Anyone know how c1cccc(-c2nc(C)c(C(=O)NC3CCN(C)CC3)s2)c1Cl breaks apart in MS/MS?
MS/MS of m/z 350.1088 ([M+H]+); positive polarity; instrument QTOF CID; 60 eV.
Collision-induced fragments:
peak	mz	int	label
1	70.0656	12	C4H8N+
2	70.9954	100
3	98.0970	23	C6H12N+
4	138.0112	31
5	166.9722	28
6	207.9987	86	C10H7ClNS+
7	235.9933	12	C11H7ClNOS+
CCS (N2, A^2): 188.4
